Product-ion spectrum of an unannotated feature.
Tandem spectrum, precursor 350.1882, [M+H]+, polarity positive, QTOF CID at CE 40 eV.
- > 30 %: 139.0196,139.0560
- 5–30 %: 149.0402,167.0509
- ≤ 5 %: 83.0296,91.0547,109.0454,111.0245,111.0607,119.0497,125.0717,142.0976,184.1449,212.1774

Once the [M+H]+ adduct is accounted for, M = 350.1882 - 1.0073 = 349.1809 Da.
Taking C18H24FN3O3 from the 39 candidates at 10 ppm (+2.2 ppm error, RDBE 8).
Fragment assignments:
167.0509 C9H8FO2+, loss of C9H17N3O
149.0402 C9H6FO+, loss of C9H19N3O2
139.0560 C8H8FO+, loss of C10H17N3O2
139.0196 C7H4FO2+, loss of C11H21N3O
111.0245 C6H4FO+, loss of C12H21N3O2
91.0547 C7H7+, loss of C11H18FN3O3
83.0296 C5H4F+, loss of C13H21N3O3
Parts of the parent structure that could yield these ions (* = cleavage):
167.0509 *C(=O)c1cccc(F)c1OCC
139.0560 *c1cccc(F)c1OCC
139.0196 *Oc1c(F)cccc1C(*)=O
111.0245 *Oc1c(*)cccc1F
Spectrum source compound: CCOc1c(F)cccc1C(=O)N1CCC2C(C1)NC(=O)N2C(C)C, C18H24FN3O3.
